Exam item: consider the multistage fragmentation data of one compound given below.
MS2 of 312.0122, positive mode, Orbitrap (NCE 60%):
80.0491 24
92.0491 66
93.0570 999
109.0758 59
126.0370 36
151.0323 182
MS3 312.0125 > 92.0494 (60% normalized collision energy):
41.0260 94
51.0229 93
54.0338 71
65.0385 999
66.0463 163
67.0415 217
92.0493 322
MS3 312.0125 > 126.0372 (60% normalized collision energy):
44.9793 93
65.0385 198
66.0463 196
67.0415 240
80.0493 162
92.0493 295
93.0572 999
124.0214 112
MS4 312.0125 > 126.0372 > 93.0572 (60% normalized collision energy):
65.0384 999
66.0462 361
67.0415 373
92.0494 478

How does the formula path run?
C13H12Cl2N3S+ -(C7H6Cl2N2S)-> C6H6N+
{"adduct": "[M+H]+", "formula": "C13H11Cl2N3S", "smiles": "SC(=NCc1cccnc1)Nc1ccc(Cl)c(Cl)c1"}
